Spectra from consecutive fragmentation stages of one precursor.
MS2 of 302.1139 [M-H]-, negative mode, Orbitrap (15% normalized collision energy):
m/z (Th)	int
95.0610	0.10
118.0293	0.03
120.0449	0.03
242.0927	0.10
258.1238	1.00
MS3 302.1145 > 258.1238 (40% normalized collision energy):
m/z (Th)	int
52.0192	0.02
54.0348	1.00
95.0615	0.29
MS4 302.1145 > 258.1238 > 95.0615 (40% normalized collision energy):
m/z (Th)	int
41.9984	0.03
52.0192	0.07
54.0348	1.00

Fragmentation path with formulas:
C15H16N3O4- -(CO2)-> C14H16N3O2- -(C9H9NO2)-> C5H7N2-
{"formula": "C15H17N3O4", "smiles": "COc1ccc(C(NC(=O)c2cc(C)nn2C)C(=O)O)cc1"}
